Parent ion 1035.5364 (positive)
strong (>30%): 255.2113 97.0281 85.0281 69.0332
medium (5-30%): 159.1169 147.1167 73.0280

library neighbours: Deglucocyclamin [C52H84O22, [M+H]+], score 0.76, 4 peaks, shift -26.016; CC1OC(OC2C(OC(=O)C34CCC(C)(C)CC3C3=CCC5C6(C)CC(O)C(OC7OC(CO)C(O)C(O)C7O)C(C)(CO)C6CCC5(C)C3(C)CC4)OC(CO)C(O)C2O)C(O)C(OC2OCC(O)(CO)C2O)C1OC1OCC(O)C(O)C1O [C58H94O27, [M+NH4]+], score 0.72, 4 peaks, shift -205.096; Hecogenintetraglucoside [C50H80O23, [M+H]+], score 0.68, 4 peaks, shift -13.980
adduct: [M+H]+
neutral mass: 1034.5298
formula: C50H82O22
fragments: 255.2113 C19H27+; 147.1167 C11H15+; 97.0281 C5H5O2+; 85.0281 C4H5O2+; 73.0280 C3H5O2+; 69.0332 C4H5O+
class: Lipids and lipid-like molecules > Steroids and steroid derivatives > Steroidal glycosides
np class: Terpenoids > Steroids > Spirostane steroids
smiles: CC1CCC2(OC1)OC1CC3C4CCC5CC(OC6OC(CO)C(OC7OC(COC8OCC(O)C(O)C8O)C(OC8OC(CO)C(O)C(O)C8O)C(O)C7O)C(O)C6O)CCC5(C)C4CCC3(C)C1C2C
reported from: Asparagus filicinus
instrument: Orbitrap ID-X
collision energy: NCE 60%
